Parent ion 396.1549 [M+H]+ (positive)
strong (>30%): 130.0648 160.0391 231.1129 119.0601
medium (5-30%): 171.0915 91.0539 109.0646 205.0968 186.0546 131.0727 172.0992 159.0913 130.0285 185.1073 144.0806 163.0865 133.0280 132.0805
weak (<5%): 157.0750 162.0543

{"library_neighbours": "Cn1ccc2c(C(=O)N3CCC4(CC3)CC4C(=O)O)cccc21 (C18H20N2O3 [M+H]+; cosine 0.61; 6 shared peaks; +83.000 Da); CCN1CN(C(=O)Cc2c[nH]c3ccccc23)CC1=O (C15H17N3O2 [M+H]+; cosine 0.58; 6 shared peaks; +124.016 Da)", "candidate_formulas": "C21H21N3O5 (-1.3 ppm), C14H24ClF2N7S (+1.5 ppm), C12H23FN7O5P (-1.5 ppm), C11H27FN3O9P (+1.8 ppm), C11H22ClF4N7O2 (+4.2 ppm); 60 CHNOPSFCl formulas within 5 ppm", "formula": "C21H21N3O5", "rdbe": "13", "groups": "lactam; imide; alcohol; aniline nitrogen; benzene ring; morpholine", "smiles": "O=C1c2ccccc2C(=O)N1CC(O)CNc1ccc(N2CCOCC2=O)cc1", "instrument": "Orbitrap ID-X", "collision_energy": "NCE 60"}
